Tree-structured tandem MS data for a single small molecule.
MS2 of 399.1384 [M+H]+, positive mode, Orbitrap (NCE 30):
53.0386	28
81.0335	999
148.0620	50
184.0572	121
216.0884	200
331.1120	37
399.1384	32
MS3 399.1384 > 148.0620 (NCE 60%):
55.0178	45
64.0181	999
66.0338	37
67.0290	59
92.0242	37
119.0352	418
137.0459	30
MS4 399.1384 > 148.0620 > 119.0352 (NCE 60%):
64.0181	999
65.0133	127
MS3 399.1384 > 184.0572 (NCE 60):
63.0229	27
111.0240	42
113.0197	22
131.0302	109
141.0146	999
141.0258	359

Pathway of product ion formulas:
C19H17F2N6O2+ -(C13H11F2NO2)-> C6H6N5+ -(CH3N)-> C5H3N4+
C19H17F2N6O2+ -(C10H9N5O)-> C9H8F2NO+
Formula: C19H16F2N6O2. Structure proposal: n1cc2c(NCc3ccco3)ncnc2n1CCNC(=O)c1ccc(F)cc1F.
